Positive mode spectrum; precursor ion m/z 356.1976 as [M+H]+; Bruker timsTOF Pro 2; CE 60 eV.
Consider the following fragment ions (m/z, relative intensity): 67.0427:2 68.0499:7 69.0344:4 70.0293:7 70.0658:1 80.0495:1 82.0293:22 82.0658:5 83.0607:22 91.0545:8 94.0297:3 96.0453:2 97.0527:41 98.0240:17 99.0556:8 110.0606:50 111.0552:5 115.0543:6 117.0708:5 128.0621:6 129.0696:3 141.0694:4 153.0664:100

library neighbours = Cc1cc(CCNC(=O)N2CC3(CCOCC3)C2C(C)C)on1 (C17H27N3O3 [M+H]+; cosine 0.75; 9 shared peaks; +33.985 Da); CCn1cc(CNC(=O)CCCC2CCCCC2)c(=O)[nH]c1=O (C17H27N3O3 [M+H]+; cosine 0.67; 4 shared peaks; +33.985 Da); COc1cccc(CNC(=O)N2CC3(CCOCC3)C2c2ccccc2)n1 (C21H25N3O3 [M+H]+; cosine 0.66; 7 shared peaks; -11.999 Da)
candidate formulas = C20H25N3O3 (+2.1 ppm), C16H29F3NO2P (+4.3 ppm), C14H27F2N3O5 (-4.4 ppm), C18H22FN7 (-4.9 ppm); 42 CHNOPSFCl formulas within 10 ppm
formula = C20H25N3O3
diagnostic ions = 91.0545 = benzyl/tropylium
smiles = Cc1cc(CCNC(=O)N2CC3(CCOCC3)C2c2ccccc2)on1
